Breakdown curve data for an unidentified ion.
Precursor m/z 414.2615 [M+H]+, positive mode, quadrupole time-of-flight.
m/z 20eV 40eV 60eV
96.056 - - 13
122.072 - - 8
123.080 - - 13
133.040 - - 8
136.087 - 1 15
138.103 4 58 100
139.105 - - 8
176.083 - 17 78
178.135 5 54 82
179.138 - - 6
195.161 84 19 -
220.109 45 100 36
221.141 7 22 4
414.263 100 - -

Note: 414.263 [C21H32N7O2+] is the top peak at low CE, replaced by 138.103 [C7H12N3+] once the energy is high.
{"fragments": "221.141 C11H17N4O+, 220.109 C11H14N3O2+, 195.161 C10H19N4+, 178.135 C10H16N3+, 176.083 C9H10N3O+, 138.103 C7H12N3+, 136.087 C7H10N3+, 96.056 C4H6N3+", "formula": "C21H31N7O2", "smiles": "CCC(NC(=O)Nc1ccc(N2CCOCC2)nc1C)c1nnc2n1CCCCC2"}
